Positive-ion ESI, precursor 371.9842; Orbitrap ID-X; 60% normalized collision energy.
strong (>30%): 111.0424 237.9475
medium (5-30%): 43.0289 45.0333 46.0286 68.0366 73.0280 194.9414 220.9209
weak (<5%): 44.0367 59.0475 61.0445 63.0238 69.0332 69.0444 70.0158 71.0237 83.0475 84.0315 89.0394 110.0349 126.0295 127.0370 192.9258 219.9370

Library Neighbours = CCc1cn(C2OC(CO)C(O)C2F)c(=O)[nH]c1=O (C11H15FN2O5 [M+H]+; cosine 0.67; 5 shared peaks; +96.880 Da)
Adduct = [M+H]+
Formula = C9H11FIN3O4
Class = Nucleosides, nucleotides, and analogues > Pyrimidine nucleosides > Pyrimidine 2-deoxyribonucleosides
Smiles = Nc1nc(=O)n(C2OC(CO)C(O)C2F)cc1I
Name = Fiacitabine
